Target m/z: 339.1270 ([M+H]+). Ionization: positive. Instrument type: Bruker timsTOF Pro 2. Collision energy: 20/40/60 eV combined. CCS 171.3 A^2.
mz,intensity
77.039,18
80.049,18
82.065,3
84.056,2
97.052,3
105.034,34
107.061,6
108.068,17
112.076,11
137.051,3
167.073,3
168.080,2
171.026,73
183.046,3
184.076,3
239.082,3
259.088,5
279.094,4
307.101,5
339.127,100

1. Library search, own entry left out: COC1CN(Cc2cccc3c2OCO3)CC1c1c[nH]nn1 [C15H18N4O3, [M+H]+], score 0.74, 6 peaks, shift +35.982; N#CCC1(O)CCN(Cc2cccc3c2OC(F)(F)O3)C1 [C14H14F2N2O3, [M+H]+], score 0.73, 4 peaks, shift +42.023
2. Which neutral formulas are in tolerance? C15H16F2N4O3 (+2.0 ppm), C12H23ClF4N2S (-2.8 ppm), C7H21ClF2N8OS (-5.4 ppm), C15H21F3O3S (+10.0 ppm); 71 CHNOPSFCl formulas within 10 ppm
3. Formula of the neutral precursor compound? C15H16F2N4O3
4. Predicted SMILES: COC1CN(Cc2cccc3c2OC(F)(F)O3)CC1c1c[nH]nn1
